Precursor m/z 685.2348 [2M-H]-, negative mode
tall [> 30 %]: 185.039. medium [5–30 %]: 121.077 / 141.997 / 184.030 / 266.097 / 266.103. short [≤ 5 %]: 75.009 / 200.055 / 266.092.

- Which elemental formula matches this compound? C14H21N3O5S
- Structure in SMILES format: COCC1(C(=O)O)CCCN1S(=O)(=O)c1ccc(N(C)C)nc1
- Instrument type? Bruker timsTOF Pro 2
- Collision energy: 60 eV
- Collision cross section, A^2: 242.7
